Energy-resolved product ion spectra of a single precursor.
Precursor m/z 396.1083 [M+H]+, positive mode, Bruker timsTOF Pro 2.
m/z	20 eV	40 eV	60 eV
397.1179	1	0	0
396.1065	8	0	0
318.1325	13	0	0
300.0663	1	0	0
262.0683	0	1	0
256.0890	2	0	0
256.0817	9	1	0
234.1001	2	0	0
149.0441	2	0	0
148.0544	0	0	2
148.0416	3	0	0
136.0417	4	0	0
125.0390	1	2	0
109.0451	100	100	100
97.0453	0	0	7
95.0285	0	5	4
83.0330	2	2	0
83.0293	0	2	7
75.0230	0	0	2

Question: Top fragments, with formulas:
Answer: 318.1325 C18H18F2NO2+, 109.0451 C7H6F+
Question: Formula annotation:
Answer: C19H19F2NO4S
Question: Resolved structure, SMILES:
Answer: O=C(COc1ccc(F)cc1)N(Cc1ccccc1F)C1CCS(=O)(=O)C1
